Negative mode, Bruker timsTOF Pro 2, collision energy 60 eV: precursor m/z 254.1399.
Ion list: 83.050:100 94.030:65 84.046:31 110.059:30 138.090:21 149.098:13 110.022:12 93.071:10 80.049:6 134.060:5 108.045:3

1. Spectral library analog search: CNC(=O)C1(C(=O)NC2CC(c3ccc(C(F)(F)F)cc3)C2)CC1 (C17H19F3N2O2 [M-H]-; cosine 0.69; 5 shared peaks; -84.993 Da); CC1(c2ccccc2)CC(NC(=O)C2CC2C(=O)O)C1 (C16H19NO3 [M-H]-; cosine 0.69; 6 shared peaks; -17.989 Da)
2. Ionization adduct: [M-H]-
3. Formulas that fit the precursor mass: C13H21NO4 (+0.5 ppm), C11H23F2NOS (+1.3 ppm), C10H22FNO5 (-4.0 ppm), C7H22N5O3P (+4.5 ppm), C14H17N5 (-4.8 ppm); 8 CHNOPSFCl formulas within 10 ppm
4. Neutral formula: C13H21NO4
5. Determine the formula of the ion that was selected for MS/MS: C13H20NO4-
6. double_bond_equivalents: 4
7. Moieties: carboxylic acid, amide, methoxy
8. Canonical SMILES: COC1(C)CC(NC(=O)C2CC2C(=O)O)C1(C)C
